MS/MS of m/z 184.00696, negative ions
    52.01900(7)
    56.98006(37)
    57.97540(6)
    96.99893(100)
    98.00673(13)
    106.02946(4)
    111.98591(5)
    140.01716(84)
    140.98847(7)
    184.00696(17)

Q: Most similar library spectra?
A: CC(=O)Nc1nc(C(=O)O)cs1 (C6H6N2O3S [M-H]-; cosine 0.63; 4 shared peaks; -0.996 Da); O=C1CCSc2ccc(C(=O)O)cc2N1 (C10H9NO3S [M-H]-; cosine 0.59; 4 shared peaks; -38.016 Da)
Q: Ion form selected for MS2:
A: [M-H]-
Q: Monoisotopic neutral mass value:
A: 185.0147
Q: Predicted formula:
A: C7H7NO3S
Q: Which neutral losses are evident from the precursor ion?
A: CO2 (carbon dioxide) to 140.01716
Q: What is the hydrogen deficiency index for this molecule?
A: 5
Q: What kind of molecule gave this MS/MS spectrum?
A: Organonitrogen compounds / N-arylamides
Q: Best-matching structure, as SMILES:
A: CC(=O)Nc1ccc(C(=O)O)s1
Q: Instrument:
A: Orbitrap ID-X, MSn scans merged into one pseudo-MS2
Q: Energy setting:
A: stepped or merged NCE 20/30/40/60
